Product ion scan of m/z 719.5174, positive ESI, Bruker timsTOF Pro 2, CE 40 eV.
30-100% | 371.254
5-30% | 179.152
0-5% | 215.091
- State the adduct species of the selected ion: [2M+Na]+
- Assigned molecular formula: C18H32N6O
- Structure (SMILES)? C1CCCC(CC)N1CCNC(=O)Nc1ncn(C2CCCCC2)n1
